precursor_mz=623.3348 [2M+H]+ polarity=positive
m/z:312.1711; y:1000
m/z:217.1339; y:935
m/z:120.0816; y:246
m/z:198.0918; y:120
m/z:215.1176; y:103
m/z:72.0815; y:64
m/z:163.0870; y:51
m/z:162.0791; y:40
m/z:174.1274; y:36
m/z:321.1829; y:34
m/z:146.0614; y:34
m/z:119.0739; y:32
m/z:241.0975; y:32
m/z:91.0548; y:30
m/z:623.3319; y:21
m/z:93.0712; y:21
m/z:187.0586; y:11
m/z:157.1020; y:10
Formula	C18H21N3O2
Fragments	312.1711 C18H22N3O2+, 217.1339 C13H17N2O+, 215.1176 C13H15N2O+, 198.0918 C13H12NO+, 120.0816 C8H10N+
Diagnostic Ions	91.0548 = benzyl/tropylium
Groups	urea, benzene ring, pyridine
Smiles	O=C(NCc1ccc(Cn2ccccc2=O)cc1)NCC1CC1
Instrument	Bruker timsTOF Pro 2
Collision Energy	20/40/60 eV combined
Ccs	237.5
